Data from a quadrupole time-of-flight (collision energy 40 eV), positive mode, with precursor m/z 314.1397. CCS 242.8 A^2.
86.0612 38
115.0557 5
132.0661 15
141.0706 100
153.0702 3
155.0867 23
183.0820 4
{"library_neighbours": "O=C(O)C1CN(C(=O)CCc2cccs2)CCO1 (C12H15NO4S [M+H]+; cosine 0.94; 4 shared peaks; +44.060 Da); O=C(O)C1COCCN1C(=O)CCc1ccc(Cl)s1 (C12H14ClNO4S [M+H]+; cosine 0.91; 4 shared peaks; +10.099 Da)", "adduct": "[M+H]+", "candidate_formulas": "C12H25Cl2N3O2 (+0.1 ppm), C18H19NO4 (+3.2 ppm), C10H24ClN5O2S (-4.8 ppm), C18H20ClN3 (-6.9 ppm); 36 CHNOPSFCl formulas within 10 ppm", "formula": "C18H19NO4", "groups": "carboxylic acid, amide, benzene ring, morpholine", "smiles": "O=C(O)C1COCCN1C(=O)CCc1ccc2ccccc2c1"}
